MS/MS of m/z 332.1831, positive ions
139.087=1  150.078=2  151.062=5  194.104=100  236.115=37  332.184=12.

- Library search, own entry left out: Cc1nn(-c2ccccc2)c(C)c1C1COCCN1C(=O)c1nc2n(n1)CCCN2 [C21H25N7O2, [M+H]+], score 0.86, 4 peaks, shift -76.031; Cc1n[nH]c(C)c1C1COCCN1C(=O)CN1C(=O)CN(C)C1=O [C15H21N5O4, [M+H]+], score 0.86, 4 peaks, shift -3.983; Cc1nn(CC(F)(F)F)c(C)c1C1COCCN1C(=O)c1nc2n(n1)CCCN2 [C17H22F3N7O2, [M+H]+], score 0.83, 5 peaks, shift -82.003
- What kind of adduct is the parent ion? [M+H]+
- Identify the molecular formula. C15H21N7O2
- Which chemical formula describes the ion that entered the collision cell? C15H22N7O2+
- Structure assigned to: 3-(3,5-dimethyl-1H-pyrazol-4-yl)-4-{4H,5H,6H,7H-[1,2,4]triazolo[1,5-a]pyrimidine-2-carbonyl}morpholine
- Proposed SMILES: Cc1n[nH]c(C)c1C1COCCN1C(=O)c1nc2n(n1)CCCN2
- Instrument: Bruker timsTOF Pro 2
- Which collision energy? 20 eV
- CCS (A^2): 178.6
